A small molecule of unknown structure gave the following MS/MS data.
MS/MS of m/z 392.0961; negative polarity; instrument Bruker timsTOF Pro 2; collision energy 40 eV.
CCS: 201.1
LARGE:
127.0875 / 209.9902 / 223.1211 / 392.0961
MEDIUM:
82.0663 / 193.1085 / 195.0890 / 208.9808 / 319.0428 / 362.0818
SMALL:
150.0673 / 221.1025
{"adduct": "[M-H]-", "precursor_ion": "C17H19ClN5O2S-", "fragments": "362.0818 C16H17ClN5OS-; 319.0428 C14H12ClN4OS-; 209.9902 C8H5ClN3S-; 127.0875 C6H11N2O-; 82.0663 C5H8N-", "formula": "C17H20ClN5O2S", "smiles": "CN(C(=O)Nc1nnc(-c2cccc(Cl)c2)s1)C1CCN2CCOC1C2"}
